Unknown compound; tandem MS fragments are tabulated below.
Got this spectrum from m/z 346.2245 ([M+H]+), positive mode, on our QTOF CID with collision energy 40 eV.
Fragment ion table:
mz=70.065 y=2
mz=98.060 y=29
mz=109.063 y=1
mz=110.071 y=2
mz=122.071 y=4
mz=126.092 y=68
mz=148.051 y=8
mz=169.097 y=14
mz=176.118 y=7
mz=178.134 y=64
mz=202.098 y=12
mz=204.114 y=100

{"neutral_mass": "345.2165", "precursor_ion": "C18H28N5O2+", "fragments": "204.114 C11H14N3O+; 178.134 C10H16N3+; 126.092 C7H12NO+", "formula": "C18H27N5O2", "rdbe": "8", "groups": "lactam; aniline nitrogen; urea; pyridine; piperidine", "smiles": "O=C(NCCCN1CCCC1=O)Nc1ccc(N2CCCCC2)nc1", "name": "3-[3-(2-oxopyrrolidin-1-yl)propyl]-1-[6-(piperidin-1-yl)pyridin-3-yl]urea"}
